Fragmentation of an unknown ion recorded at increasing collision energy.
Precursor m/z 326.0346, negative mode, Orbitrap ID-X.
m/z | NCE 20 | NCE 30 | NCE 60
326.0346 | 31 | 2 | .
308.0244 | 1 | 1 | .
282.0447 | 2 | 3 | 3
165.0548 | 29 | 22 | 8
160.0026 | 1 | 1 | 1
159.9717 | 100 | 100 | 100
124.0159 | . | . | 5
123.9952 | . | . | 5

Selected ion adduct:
[M-H]-
So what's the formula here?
C15H15Cl2NO3
2D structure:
O=C(O)C1C2CCC(C2)C1C(=O)Nc1ccc(Cl)c(Cl)c1
